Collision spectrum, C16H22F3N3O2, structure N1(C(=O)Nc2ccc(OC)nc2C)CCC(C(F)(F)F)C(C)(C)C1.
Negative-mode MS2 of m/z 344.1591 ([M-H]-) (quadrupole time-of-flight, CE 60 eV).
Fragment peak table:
<peaks>
79.007	3,
93.046	3,
94.030	4,
121.041	27,
133.039	4,
140.088	4,
148.027	32,
149.036	100,
189.102	2,
215.119	2,
285.123	10
</peaks>
